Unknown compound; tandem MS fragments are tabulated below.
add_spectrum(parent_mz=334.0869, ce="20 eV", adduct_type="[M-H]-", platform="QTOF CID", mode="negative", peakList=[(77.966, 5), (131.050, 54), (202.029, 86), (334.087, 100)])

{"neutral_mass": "335.0940", "precursor_ion": "C15H16N3O4S-", "formula": "C15H17N3O4S", "smiles": "O=S(=O)(NC1CCc2c(O)cccc21)c1cnn2c1OCCC2"}
